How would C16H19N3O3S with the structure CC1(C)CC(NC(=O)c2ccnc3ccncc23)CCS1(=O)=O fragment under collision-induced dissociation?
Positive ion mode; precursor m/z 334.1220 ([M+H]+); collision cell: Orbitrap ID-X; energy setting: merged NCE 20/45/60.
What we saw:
67.0540,0.12[C5H7+] 84.0806,0.05[C5H10N+] 95.0853,0.35[C7H11+] 129.0444,0.21[C8H5N2+] 130.0523,0.28[C8H6N2+] 131.0601,0.09[C8H7N2+] 147.0550,0.09 157.0394,0.23[C9H5N2O+]
159.0551,0.04[C9H7N2O+] 162.0421,0.05 174.0661,0.54[C9H8N3O+] 334.1221,1.00[C16H20N3O3S+]
